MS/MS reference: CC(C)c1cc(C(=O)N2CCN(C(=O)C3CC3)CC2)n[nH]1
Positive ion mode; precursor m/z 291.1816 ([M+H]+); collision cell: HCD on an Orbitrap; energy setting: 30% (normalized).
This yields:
strong (>30%): 223.155 [C11H19N4O+] 155.081 [C7H11N2O2+]
medium (5-30%): 69.033 [C4H5O+] 180.113 [C9H14N3O+] 137.071 [C7H9N2O+]
weak (<5%): 87.092 [C4H11N2+]
